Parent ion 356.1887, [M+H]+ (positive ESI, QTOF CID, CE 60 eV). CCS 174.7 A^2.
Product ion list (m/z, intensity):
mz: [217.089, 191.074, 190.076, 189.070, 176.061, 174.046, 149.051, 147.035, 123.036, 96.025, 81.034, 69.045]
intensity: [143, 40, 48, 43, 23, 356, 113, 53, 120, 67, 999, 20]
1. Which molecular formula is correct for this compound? C19H22FN5O
2. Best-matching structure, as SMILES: CC(C)N(CCNc1ccnc(-c2ccc(F)cn2)n1)Cc1ccco1
3. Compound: 2-(5-fluoropyridin-2-yl)-N-(2-{[(furan-2-yl)methyl](propan-2-yl)amino}ethyl)pyrimidin-4-amine
